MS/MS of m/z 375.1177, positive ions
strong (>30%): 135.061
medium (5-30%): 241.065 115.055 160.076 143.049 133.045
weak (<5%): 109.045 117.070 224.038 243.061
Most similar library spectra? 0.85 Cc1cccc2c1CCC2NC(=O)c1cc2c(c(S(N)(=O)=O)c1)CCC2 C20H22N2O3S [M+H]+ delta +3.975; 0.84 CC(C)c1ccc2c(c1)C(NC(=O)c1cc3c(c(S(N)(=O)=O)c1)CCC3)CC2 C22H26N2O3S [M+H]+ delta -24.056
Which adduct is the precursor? [M+H]+
Neutral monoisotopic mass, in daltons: 374.1100
Which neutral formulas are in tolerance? C19H19FN2O3S (+1.0 ppm), C11H24ClFN6OS2 (-5.7 ppm), C16H29Cl2FS2 (+8.7 ppm); 136 CHNOPSFCl formulas within 10 ppm
Based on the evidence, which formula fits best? C19H19FN2O3S
Interpreted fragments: 160.076 C10H10NO+; 135.061 C9H8F+; 115.055 C9H7+
Telltale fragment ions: 109.045 = fluorobenzyl
SMILES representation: NS(=O)(=O)c1cc(C(=O)NC2CCc3cc(F)ccc32)cc2c1CCC2
Instrument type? Bruker timsTOF Pro 2
Collision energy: 20/40/60 eV combined
CCS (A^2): 193.8
